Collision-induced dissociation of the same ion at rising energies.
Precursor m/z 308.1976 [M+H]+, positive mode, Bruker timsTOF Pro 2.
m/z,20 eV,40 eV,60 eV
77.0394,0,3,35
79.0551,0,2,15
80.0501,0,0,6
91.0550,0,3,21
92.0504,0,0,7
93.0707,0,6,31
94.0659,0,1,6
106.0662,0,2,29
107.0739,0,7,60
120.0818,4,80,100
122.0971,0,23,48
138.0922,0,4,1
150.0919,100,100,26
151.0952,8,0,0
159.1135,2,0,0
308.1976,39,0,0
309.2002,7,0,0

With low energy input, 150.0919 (C9H12NO+) is the prominent product ion; with high energy input, 120.0818 (C8H10N+) is.
{"fragments": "150.0919 C9H12NO+, 122.0971 C8H12N+, 120.0818 C8H10N+, 107.0739 C7H9N+, 106.0662 C7H8N+, 93.0707 C7H9+, 91.0550 C7H7+, 79.0551 C6H7+", "formula": "C16H25N3O3", "smiles": "OC1(CC(N)=O)CCCN(Cc2c(C)cc(C)nc2OC)C1"}
